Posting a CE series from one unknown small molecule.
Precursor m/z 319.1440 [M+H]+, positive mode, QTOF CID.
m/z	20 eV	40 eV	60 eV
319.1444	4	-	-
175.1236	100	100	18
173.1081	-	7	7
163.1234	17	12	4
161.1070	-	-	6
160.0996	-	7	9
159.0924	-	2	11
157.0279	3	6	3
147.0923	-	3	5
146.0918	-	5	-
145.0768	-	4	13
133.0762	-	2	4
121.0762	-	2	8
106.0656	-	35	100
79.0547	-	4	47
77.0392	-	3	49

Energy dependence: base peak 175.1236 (C11H15N2+) at low CE -> 106.0656 (C7H8N+) at high CE.
FRAGMENTS: 175.1236 C11H15N2+; 163.1234 C10H15N2+; 159.0924 C10H11N2+; 145.0768 C9H9N2+; 106.0656 C7H8N+; 77.0392 C6H5+
FORMULA: C15H19ClN6
SMILES: Cc1ccc(CNc2ncnc(N)c2Cl)c(N2CCCC2)n1
NAME: 5-chloro-N4-{[6-methyl-2-(pyrrolidin-1-yl)pyridin-3-yl]methyl}pyrimidine-4,6-diamine
